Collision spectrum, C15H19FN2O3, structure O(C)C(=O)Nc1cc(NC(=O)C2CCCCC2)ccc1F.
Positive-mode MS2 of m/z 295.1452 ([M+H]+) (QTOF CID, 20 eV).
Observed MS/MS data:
83.0859/0.05, 153.0465/0.10, 185.0726/0.13, 263.1198/1.00, 295.1459/0.87
CCS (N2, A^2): 170.9
